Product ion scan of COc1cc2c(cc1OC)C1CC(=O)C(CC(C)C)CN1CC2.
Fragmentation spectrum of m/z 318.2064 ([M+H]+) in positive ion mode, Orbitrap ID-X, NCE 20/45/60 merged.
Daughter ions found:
HIGH, 30-100%: m/z 160.0883,165.0911,191.1068,220.1335,318.2068
MID, 5-30%: m/z 81.0698,105.0698,121.0647,150.0675,176.0835,177.0914,188.0834,190.0865,192.1021,203.1067,205.1100
